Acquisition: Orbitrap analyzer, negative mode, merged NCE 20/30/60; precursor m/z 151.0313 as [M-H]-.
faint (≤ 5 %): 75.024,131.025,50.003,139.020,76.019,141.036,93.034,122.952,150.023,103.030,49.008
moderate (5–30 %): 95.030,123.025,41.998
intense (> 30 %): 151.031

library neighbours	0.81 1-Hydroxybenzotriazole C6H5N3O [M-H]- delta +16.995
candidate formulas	C7H5FN2O (-0.1 ppm), C9H9Cl (-4.6 ppm)
formula	C7H5FN2O
precursor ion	C7H4FN2O-
rdbe	6
groups	benzene ring, pyrazole, aryl fluoride
name	6-Fluoro-1H-indazol-3(2H)-one
smiles	O=c1[nH][nH]c2cc(F)ccc12
